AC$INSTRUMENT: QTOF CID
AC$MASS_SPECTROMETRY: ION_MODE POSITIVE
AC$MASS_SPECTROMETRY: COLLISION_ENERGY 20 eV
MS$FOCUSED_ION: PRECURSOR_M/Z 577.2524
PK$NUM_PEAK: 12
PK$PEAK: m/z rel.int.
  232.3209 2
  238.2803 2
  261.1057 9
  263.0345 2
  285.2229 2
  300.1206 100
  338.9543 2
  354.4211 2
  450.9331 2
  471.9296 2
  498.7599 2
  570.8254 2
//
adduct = [2M+Na]+
formula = C15H19NO4
fragments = 300.1206 C15H19NNaO4+
smiles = CCOc1ccc(CC(=O)N2CCC(C(=O)O)C2)cc1
name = 1-[2-(4-ethoxyphenyl)acetyl]pyrrolidine-3-carboxylic acid
